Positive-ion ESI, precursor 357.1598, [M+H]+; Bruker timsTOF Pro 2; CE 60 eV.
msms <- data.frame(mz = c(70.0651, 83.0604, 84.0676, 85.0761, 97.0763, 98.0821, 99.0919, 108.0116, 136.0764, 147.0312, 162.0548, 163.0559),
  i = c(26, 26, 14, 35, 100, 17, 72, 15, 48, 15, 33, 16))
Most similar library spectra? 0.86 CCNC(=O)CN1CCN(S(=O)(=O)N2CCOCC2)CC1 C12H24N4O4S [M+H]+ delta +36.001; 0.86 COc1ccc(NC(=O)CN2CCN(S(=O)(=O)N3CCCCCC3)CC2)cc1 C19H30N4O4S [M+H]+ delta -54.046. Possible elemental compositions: C15H21F5N2O2 (+0.6 ppm), C15H24N4O4S (+2.0 ppm), C13H29N2O5PS (-2.7 ppm), C10H25ClN8O2S (+4.4 ppm); 67 CHNOPSFCl formulas within 10 ppm. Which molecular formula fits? C15H24N4O4S. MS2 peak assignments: 162.0548 C9H8NO2+, 136.0764 C8H10NO+, 99.0919 C5H11N2+, 97.0763 C5H9N2+, 85.0761 C4H9N2+. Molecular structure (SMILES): c1cc(OC)ccc1NC(=O)CN1CCN(S(=O)(=O)N(C)C)CC1. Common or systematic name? 2-[4-(dimethylsulfamoyl)piperazin-1-yl]-N-(4-methoxyphenyl)acetamide.
